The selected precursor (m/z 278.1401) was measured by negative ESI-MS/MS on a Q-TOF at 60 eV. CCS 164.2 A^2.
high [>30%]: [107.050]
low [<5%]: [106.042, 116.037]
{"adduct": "[M-H]-", "neutral_mass": "279.1471", "formula": "C15H21NO4", "precursor_ion": "C15H20NO4-", "fragments": "107.050 C7H7O-, 106.042 C7H6O-", "smiles": "c1ccc(C(=O)N2CC(C)OC(COC)C2)c(O)c1C"}
